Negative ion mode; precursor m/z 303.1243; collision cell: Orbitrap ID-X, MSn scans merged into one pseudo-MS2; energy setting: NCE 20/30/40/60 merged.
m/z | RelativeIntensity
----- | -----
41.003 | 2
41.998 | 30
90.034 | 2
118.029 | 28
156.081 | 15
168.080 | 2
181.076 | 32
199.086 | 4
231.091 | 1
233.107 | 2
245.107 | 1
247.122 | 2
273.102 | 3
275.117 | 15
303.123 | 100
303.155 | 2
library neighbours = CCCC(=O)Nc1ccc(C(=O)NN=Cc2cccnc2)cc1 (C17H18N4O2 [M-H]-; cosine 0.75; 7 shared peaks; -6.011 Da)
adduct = [M-H]-
formula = C18H16N4O
groups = amide; benzene ring; pyridine
smiles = Cc1ccc2nc(C)c(C(=O)NN=Cc3cccnc3)cc2c1
name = 2,6-dimethyl-N'-(3-pyridinylmethylene)-3-quinolinecarbohydrazide
